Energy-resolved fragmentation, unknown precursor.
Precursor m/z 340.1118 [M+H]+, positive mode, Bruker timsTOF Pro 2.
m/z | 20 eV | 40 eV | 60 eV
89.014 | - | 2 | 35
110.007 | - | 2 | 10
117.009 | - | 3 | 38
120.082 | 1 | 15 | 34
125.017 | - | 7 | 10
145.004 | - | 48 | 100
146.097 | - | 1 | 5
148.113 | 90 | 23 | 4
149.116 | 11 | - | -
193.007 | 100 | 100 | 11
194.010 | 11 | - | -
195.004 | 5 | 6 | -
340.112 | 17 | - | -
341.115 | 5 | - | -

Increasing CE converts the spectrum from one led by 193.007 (C8H5N2O2S+) to one led by 145.004 (C7HN2O2+).
FRAGMENTS	193.007 C8H5N2O2S+, 148.113 C10H14N+, 145.004 C7HN2O2+, 120.082 C8H10N+, 117.009 C6HN2O+, 89.014 C5HN2+
FORMULA	C18H17N3O2S
SMILES	S(C)c1[nH]c(=O)c(C(=O)N2CCCc3cc(C)ccc32)cc1C#N
